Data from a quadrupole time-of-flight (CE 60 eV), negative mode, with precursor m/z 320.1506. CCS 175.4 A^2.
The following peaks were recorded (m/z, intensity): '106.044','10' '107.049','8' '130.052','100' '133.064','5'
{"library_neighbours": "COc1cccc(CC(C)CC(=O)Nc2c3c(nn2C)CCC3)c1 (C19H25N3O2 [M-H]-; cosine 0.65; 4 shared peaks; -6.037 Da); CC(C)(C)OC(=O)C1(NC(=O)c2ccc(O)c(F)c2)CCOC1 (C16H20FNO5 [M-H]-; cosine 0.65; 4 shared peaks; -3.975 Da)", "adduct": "[M-H]-", "formula": "C17H23NO5", "smiles": "O=C(O)C1CN(C(=O)CC(C)Cc2ccccc2OC)CCO1"}
